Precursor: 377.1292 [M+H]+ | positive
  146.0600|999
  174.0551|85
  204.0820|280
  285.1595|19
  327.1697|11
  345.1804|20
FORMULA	C22H17FN2O3
FRAGMENTS	204.0820 C12H11FNO+, 174.0551 C10H8NO2+, 146.0600 C9H8NO+
GROUPS	amide, lactam, benzene ring, aryl fluoride
SMILES	O=C1CC(C(=O)Nc2c(F)cccc2Oc2ccccc2)c2ccccc2N1
INSTRUMENT	Orbitrap ID-X
COLLISION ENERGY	NCE 20
